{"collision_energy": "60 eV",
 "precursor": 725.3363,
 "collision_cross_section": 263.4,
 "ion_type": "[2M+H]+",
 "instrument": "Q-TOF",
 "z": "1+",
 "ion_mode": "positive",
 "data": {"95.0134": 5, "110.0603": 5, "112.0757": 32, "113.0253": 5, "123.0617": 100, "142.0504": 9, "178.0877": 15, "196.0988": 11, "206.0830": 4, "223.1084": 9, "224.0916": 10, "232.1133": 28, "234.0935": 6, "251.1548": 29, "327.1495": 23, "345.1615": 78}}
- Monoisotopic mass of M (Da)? 362.1642
- What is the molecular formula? C19H23FN2O4
- Elemental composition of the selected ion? C38H47F2N4O8+
- Give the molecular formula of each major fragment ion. 251.1548 C17H19N2+; 232.1133 C14H15FNO+; 112.0757 C6H10NO+
- Assigned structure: Cc1ccc(CNC(=O)C2CCN(C(=O)C3(C(=O)O)CC3)CC2)cc1F
